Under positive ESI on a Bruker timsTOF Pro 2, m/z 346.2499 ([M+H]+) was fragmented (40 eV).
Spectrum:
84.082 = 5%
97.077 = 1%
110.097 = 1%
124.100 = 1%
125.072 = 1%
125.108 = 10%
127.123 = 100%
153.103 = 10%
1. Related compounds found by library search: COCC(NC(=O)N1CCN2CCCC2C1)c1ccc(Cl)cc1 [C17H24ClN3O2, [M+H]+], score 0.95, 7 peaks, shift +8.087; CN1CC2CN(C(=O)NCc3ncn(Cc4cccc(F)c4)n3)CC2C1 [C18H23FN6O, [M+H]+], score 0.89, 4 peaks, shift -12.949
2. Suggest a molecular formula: C20H31N3O2
3. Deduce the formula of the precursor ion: C20H32N3O2+
4. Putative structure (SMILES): CC(C)(CO)C(CNC(=O)N1CCN2CCCC2C1)c1ccccc1
